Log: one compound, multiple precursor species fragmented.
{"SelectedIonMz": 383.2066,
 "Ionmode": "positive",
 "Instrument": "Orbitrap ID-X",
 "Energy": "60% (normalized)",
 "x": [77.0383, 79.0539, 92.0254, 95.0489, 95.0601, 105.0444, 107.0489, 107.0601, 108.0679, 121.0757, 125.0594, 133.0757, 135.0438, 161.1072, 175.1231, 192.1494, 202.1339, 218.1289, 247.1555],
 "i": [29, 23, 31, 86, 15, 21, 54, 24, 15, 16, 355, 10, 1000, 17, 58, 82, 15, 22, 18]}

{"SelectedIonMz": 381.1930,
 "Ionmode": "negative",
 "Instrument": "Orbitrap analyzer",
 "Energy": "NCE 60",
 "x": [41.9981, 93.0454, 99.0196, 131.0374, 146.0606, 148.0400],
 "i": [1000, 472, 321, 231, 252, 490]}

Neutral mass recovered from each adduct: 382.1993 from 383.2066 as [M+H]+; 382.2003 from 381.1930 as [M-H]-.
formula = C21H26N4O3
fragments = from the [M+H]+ precursor, 192.1494 C11H18N3+; 175.1231 C11H15N2+; 135.0438 C8H7O2+; 107.0489 C7H7O+; 95.0489 C6H7O+
smiles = COc1cccc(C(=O)NCC(=O)NCC2CCN(c3ccncc3)CC2)c1
